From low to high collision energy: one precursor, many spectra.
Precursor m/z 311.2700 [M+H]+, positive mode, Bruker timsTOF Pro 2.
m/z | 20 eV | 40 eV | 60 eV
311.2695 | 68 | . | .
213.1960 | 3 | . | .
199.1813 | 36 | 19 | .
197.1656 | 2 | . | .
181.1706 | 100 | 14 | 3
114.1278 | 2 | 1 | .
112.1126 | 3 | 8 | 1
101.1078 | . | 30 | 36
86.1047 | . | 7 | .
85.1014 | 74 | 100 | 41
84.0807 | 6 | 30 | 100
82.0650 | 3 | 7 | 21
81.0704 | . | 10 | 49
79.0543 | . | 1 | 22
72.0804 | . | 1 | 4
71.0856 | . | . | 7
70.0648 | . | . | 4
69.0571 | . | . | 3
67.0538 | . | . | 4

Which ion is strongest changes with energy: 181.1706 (C11H21N2+) at the low end, 84.0807 (C5H10N+) at the high end.
- Give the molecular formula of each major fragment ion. 199.1813 C11H23N2O+, 181.1706 C11H21N2+, 101.1078 C5H13N2+, 85.1014 C6H13+, 84.0807 C5H10N+, 82.0650 C5H8N+, 81.0704 C6H9+, 79.0543 C6H7+
- Top-ranked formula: C18H34N2O2
- Annotated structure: CC(C)CCC(=O)NCC1CCN(C(=O)C(C)(C)C(C)C)C1
